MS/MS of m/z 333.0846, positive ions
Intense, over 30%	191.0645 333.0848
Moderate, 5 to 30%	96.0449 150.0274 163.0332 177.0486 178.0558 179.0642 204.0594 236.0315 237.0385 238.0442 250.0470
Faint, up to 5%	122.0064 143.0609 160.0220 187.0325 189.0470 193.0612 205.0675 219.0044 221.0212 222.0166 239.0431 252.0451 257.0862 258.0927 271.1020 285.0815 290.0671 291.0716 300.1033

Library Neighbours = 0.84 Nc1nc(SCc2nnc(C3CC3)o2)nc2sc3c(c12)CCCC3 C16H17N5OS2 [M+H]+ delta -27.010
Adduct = [M+H]+
Formula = C15H16N4OS2
Precursor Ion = C15H17N4OS2+
Fragments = 250.0470 C11H12N3S2+; 236.0315 C10H10N3S2+; 222.0166 C9H8N3S2+; 221.0212 C10H9N2S2+; 204.0594 C10H10N3S+; 191.0645 C10H11N2S+; 189.0470 C10H9N2S+; 96.0449 C5H6NO+
Smiles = Cc1cc(CSc2nc(N)c3c4c(sc3n2)CCCC4)no1
Instrument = Bruker timsTOF Pro 2
Collision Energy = stepped 20/40/60 eV
Ccs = 174.4
